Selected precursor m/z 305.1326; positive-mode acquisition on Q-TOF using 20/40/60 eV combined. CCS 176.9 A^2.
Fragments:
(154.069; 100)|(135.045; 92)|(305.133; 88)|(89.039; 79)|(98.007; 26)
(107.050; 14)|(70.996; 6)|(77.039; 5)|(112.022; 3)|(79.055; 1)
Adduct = [M+H]+
Neutral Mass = 304.1245
Precursor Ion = C16H21N2O2S+
Fragments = 154.069 C8H12NS+, 135.045 C8H7O2+, 107.050 C7H7O+, 98.007 C4H4NS+, 89.039 C7H5+, 77.039 C6H5+
Diagnostic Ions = 77.039 = phenyl
Formula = C16H20N2O2S
Rdbe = 8
Groups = amide, alcohol, benzene ring, thiazole
Smiles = CC(C)(C)c1nc(CNC(=O)c2cccc(CO)c2)cs1
Name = N-[(2-tert-butyl-1,3-thiazol-4-yl)methyl]-3-(hydroxymethyl)benzamide
